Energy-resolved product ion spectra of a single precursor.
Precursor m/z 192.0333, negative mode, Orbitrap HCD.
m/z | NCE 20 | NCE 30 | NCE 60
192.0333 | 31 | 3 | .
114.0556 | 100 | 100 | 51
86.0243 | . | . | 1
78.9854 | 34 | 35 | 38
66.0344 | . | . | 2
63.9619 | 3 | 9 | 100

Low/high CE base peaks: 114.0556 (C5H8NO2-) / 63.9619 (O2S-).
{"adduct": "[M-H]-", "fragments": "114.0556 C5H8NO2-; 78.9854 CH3O2S-; 63.9619 O2S-", "formula": "C6H11NO4S", "smiles": "CS(=O)(=O)N1CCCC1C(=O)O"}
